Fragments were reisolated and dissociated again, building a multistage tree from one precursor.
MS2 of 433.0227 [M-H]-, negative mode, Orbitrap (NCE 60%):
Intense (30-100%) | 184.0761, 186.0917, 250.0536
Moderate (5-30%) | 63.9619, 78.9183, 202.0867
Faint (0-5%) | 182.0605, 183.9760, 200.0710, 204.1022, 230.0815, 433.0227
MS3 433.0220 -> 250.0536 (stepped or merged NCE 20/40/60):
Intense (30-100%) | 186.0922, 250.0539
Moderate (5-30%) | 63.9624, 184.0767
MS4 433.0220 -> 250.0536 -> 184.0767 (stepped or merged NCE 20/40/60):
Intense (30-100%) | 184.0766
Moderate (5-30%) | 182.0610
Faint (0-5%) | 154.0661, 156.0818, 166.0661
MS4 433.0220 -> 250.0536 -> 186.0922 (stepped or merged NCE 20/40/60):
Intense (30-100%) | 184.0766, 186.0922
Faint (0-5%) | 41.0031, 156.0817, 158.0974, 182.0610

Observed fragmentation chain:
C19H18BrN2O3S- -(C7H6BrN)-> C12H12NO3S- -(H2O2S)-> C12H10NO-
C19H18BrN2O3S- -(C7H6BrN)-> C12H12NO3S- -(O2S)-> C12H12NO-
Formula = C19H19BrN2O3S
Smiles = Cc1cc(Br)ccc1NS(=O)(=O)c1cc2c3c(c1)CCC(=O)N3CCC2
